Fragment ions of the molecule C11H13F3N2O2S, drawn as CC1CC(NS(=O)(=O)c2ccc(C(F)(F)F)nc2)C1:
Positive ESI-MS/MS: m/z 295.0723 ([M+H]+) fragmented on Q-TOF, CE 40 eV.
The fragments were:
m/z | abundance | annotation
84.081 | 8 | C5H10N+
101.021 | 3 | 
127.023 | 4 | 
128.031 | 15 | C6H4F2N+
135.029 | 2 | 
136.037 | 4 | 
143.042 | 100 | 
144.026 | 56 | 
147.029 | 10 | 
148.037 | 5 | C6H5F3N+
164.032 | 8 | 
207.004 | 52 | C6H5F2N2O2S+
211.999 | 3 | C6H5F3NO2S+
227.010 | 51 | C6H6F3N2O2S+
Ion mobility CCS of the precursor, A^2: 163.3
